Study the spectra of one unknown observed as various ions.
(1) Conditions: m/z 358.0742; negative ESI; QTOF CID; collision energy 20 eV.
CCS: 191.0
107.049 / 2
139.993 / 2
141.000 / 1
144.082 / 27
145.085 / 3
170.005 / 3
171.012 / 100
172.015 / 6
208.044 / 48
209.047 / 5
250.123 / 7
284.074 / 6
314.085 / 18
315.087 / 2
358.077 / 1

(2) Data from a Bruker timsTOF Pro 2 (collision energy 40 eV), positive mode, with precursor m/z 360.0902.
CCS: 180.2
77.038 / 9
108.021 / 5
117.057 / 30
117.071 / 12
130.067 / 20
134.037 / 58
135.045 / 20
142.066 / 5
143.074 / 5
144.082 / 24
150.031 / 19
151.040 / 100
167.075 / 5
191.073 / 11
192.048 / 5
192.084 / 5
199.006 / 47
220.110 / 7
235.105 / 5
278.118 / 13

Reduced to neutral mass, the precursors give 359.0815 from 358.0742 as [M-H]-, 359.0829 from 360.0902 as [M+H]+.
- Best-fit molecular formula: C18H17NO5S
- What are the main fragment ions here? from the [M-H]- precursor, 314.085 C17H16NO3S-, 284.074 C16H14NO2S-, 208.044 C10H10NO2S-, 171.012 C7H7O3S-, 144.082 C10H10N-
- SMILES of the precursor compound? COc1cc(S(=O)(=O)N2CC3(CC3)c3ccccc32)ccc1C(=O)O
